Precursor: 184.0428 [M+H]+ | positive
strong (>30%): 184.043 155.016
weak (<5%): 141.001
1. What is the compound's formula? C8H9NO2S
2. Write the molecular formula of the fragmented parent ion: C8H10NO2S+
3. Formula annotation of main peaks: 155.016 C7H7O2S+, 141.001 C6H5O2S+
4. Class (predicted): Organoheterocyclic compounds / Thienopyridines
5. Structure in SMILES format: O=C(O)c1cc2c(s1)CCNC2
6. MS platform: Orbitrap ID-X
7. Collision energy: merged NCE 20/30/60
